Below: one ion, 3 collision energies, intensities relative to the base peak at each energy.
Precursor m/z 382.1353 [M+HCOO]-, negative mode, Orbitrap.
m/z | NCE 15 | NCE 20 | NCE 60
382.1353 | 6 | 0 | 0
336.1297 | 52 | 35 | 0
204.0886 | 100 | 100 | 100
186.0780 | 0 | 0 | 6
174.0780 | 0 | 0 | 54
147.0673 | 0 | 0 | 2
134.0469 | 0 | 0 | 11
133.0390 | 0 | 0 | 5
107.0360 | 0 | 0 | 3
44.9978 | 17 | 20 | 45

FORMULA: C14H19N5O5
SMILES: OCC1OC(n2cnc3c(NC4CCOC4)ncnc32)C(O)C1O
NAME: Tecadenoson
